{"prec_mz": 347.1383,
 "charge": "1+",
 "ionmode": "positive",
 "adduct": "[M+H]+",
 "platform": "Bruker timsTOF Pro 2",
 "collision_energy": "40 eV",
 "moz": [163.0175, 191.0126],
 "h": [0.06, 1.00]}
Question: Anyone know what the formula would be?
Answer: C16H18F4N2O2
Question: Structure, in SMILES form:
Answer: NC(=O)CC1CCCN(C(=O)c2ccc(F)cc2C(F)(F)F)CC1
